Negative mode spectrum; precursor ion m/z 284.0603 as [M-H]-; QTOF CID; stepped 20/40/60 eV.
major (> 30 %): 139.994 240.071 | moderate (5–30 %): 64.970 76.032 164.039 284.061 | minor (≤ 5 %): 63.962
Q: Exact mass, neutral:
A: 285.0671
Q: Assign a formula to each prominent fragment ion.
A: 240.071 C11H14NO3S-, 164.039 C5H10NO3S-, 139.994 C6H4O2S-, 76.032 C6H4-, 64.970 HO2S-
Q: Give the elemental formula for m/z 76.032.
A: C6H4-
Q: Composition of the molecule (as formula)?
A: C12H15NO5S
Q: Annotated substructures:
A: carboxylic acid, sulfonamide, benzene ring, morpholine
Q: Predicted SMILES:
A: CC1COCCN1S(=O)(=O)c1ccc(C(=O)O)cc1
Q: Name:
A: 4-[(3-methylmorpholin-4-yl)sulfonyl]benzoic acid
